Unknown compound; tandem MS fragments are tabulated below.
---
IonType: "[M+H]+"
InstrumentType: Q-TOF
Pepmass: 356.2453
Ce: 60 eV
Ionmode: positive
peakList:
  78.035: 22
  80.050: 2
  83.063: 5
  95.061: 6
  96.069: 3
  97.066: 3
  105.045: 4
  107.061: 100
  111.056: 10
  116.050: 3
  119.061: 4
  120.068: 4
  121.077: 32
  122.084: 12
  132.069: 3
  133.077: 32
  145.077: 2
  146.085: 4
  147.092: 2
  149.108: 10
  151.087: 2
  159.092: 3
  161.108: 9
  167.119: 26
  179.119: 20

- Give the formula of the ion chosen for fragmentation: C20H30N5O+
- Can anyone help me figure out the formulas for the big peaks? 133.077 C8H9N2+, 121.077 C7H9N2+, 107.061 C6H7N2+
- Fragment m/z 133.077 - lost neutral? C12H21N3O
- Which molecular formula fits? C20H29N5O
- How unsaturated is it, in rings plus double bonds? 9
- Propose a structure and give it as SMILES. Cn1ccnc1C1OCCCC1CNC1CCN(c2ccccn2)CC1
